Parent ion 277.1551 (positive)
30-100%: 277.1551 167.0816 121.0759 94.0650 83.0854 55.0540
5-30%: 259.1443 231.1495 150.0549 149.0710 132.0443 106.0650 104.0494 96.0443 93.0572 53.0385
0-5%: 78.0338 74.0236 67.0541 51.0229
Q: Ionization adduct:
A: [M+H]+
Q: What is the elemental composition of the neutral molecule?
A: C15H20N2O3
Q: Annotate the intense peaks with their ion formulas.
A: 167.0816 C8H11N2O2+; 121.0759 C7H9N2+; 94.0650 C6H8N+; 83.0854 C6H11+; 55.0540 C4H7+
Q: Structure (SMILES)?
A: O=C(NC(Cc1ccccn1)C(=O)O)C1CCCCC1
Q: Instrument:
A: Orbitrap ID-X, MSn scans merged into one pseudo-MS2
Q: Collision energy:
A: stepped or merged NCE 20/30/40/60
